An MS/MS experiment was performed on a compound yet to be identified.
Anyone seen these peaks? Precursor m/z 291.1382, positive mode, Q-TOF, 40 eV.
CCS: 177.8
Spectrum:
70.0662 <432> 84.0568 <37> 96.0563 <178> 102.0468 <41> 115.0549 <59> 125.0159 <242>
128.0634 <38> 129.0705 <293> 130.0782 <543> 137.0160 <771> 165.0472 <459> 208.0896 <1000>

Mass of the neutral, [M+H]+ basis: 291.1382 - 1.0073 = 290.1309 Da
10 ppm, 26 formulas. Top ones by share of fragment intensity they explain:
C11H20FN4O2P +0.5 ppm, 80%
C20H18O2 +0.8 ppm, 47%
C15H19ClN4 +3.8 ppm, 88%
C13H15FN6O +6.2 ppm, 52%
C15H19ClN4 accounts for the largest share of fragment intensity and is selected (+3.8 ppm, RDBE 8).
Observed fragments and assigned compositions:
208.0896 C12H15ClN+, loss of C3H5N3
165.0472 C10H10Cl+, loss of C5H10N4
137.0160 C8H6Cl+, loss of C7H14N4
130.0782 C10H10+, loss of C5H10ClN4
70.0662 C4H8N+, loss of C11H12ClN3
Structural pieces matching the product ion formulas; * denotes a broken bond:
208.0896 *CN1CCC(c2ccc(Cl)cc2)CC1
Our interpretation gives 4-(4-chlorophenyl)-1-[(1-methyl-1H-1,2,3-triazol-5-yl)methyl]piperidine (C15H19ClN4): Cn1nncc1CN1CCC(c2ccc(Cl)cc2)CC1
